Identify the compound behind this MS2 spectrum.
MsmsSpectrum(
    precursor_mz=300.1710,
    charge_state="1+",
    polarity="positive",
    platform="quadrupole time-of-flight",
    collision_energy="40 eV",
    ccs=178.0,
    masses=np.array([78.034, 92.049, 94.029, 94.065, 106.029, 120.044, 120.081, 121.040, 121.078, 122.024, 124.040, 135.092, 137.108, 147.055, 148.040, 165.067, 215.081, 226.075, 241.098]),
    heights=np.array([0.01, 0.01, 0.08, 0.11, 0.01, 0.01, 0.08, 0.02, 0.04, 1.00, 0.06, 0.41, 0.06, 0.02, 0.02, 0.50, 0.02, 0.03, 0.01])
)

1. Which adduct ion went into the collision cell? [M+H]+
2. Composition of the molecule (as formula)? C17H21N3O2
3. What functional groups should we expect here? amide, pyridine
4. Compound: 5-{1-methyl-1H,2H,3H,4H-pyrrolo[1,2-a]pyrazine-2-carbonyl}-2-(propan-2-yloxy)pyridine
5. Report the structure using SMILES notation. CC(C)Oc1ccc(C(=O)N2CCn3cccc3C2C)cn1
